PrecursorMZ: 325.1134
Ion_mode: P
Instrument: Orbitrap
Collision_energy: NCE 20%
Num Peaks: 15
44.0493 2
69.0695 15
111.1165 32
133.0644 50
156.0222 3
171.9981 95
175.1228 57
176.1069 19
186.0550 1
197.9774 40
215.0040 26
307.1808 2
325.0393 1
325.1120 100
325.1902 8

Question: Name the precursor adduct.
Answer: [M+H]+
Question: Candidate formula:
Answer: C16H21ClN2OS
Question: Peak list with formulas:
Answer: 215.0040 C8H8ClN2OS+, 197.9774 C8H5ClNOS+, 171.9981 C7H7ClNS+, 111.1165 C8H15+, 69.0695 C5H9+
